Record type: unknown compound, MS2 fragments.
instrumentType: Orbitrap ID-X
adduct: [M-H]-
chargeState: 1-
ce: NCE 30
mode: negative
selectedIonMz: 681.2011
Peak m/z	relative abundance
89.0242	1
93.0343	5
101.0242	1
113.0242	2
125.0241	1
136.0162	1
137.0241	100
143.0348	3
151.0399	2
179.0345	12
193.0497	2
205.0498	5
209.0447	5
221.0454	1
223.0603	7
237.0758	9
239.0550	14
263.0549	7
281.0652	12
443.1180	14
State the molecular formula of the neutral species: C31H38O17
Classification: Cinnamic acids and derivatives / Hydroxycinnamic acids and derivatives
Proposed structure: c1(OC)c(OC)cc(C=CC(=O)OC2C(O)C(CO)OC2(CO)OC2OC(COC(=O)c3ccc(O)cc3)C(O)C(O)C2O)cc1OC
What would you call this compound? Tenuifoliside A
